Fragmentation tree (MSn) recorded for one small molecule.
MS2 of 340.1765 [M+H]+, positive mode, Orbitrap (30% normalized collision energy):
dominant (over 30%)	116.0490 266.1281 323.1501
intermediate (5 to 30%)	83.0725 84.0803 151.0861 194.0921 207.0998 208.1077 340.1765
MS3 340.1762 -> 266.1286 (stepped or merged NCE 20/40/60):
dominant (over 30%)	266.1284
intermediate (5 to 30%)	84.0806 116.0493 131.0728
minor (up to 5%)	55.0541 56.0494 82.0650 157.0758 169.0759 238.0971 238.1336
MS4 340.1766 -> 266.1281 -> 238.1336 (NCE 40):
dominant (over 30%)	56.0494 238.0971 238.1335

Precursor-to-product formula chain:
C18H22N5O2+ -(C2H6N2O)-> C16H16N3O+ -(CO)-> C15H16N3+
1. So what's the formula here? C18H21N5O2
2. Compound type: Benzene and substituted derivatives / Benzonitriles
3. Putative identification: Alogliptin
4. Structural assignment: c1(Cn2c(N3CCCC(N)C3)cc(=O)n(C)c2=O)ccccc1C#N
